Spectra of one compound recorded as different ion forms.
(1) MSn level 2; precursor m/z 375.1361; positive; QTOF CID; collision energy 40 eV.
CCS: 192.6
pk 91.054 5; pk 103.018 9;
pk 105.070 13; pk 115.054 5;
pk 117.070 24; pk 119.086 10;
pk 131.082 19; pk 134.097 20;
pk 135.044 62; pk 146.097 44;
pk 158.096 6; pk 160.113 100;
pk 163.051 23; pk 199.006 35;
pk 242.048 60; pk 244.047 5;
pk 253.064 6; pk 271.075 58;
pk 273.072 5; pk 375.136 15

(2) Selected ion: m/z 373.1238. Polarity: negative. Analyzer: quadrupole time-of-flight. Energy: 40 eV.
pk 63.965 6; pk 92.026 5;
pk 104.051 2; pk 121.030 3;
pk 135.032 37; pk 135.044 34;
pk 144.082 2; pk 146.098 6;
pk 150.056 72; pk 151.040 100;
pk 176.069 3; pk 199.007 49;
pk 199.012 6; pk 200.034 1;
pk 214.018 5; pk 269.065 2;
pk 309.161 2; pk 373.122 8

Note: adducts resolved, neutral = 374.1288 from 375.1361 as [M+H]+, 374.1311 from 373.1238 as [M-H]-.
Elemental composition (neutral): C19H22N2O4S. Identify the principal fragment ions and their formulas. from the [M+H]+ precursor, 271.075 C11H15N2O4S+, 242.048 C10H12NO4S+, 160.113 C11H14N+, 146.097 C10H12N+, 135.044 C8H7O2+. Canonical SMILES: COC(=O)c1ccc(S(=O)(=O)NCCN2CCc3ccccc3C2)cc1.
